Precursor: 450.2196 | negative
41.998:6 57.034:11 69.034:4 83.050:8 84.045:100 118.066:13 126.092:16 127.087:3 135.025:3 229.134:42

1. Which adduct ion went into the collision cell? [M-H]-
2. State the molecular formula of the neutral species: C26H30FN3O3
3. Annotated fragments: 229.134 C14H17N2O-, 126.092 C7H12NO-, 118.066 C8H8N-, 84.045 C4H6NO-, 57.034 C3H5O-
4. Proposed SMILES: O=C(NC(CN1CCCC1=O)c1ccccc1)C1CCCN(C(=O)Cc2ccc(F)cc2)C1
5. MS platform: Orbitrap ID-X
6. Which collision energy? NCE 60
